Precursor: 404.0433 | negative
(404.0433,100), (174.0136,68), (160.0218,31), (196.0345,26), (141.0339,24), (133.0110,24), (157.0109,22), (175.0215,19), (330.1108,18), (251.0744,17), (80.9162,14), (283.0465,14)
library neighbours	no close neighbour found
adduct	[M-H]-
formula	C19H16FNO4S2
fragments	175.0215 C10H7OS-; 174.0136 C10H6OS-; 157.0109 C10H5S-
name	ethyl 3-[(2-fluorophenyl)sulfamoyl]-4-phenylthiophene-2-carboxylate
smiles	CCOC(=O)c1scc(-c2ccccc2)c1S(=O)(=O)Nc1ccccc1F
instrument	Orbitrap ID-X
collision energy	merged NCE 20/45/60
